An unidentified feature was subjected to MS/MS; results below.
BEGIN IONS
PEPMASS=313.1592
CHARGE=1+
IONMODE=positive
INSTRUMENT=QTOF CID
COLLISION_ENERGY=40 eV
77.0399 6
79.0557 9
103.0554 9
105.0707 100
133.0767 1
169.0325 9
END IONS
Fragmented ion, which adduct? [M+H]+. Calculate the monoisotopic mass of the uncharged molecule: 312.1508. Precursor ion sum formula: C15H25N2O3S+. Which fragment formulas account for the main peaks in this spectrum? 169.0325 C8H9O2S+, 105.0707 C8H9+, 103.0554 C8H7+, 77.0399 C6H5+. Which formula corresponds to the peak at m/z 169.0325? C8H9O2S+. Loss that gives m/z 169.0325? C7H16N2O. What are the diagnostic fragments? 77.0399 = phenyl. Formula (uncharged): C15H24N2O3S. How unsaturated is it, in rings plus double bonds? 5. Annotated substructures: amide; sulfonamide; benzene ring. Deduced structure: CCN(CC(=O)NC(C)C)S(=O)(=O)c1ccc(C)cc1C.
